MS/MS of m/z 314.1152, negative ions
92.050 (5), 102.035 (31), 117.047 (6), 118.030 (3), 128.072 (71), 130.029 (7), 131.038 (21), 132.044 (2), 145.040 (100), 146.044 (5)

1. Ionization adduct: [M-H]-
2. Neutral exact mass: 315.1219
3. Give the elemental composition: C16H17N3O4
4. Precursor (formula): C16H16N3O4-
5. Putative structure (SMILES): O=C(O)C1CCCCN1C(=O)Cn1ncc(=O)c2ccccc21
6. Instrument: Bruker timsTOF Pro 2
7. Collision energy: 60 eV
8. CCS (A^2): 173.8
